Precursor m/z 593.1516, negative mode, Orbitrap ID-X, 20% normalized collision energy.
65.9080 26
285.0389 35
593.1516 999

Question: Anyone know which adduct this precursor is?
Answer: [M-H]-
Question: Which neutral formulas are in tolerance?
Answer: C27H30O15 (+0.7 ppm), C26H25ClFN10O2P (+2.8 ppm), C16H30Cl2F6N10OS (-2.9 ppm), C18H35ClF3N2O12P (+3.5 ppm); 447 CHNOPSFCl formulas within 5 ppm
Question: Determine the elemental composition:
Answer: C27H30O15
Question: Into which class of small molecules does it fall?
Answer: Phenylpropanoids and polyketides > Flavonoids > Flavonoid glycosides
Question: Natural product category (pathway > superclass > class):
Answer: Shikimates and Phenylpropanoids; Flavonoids
Question: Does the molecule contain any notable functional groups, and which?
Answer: phenol, alcohol, glycoside, benzene ring
Question: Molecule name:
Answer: Lonicerin
Question: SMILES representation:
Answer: CC1OC(OC2C(Oc3cc(O)c4c(=O)cc(-c5ccc(O)c(O)c5)oc4c3)OC(CO)C(O)C2O)C(O)C(O)C1O
Question: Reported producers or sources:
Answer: Cynara cardunculus, Mentha x piperita, Lonicera japonica, among others
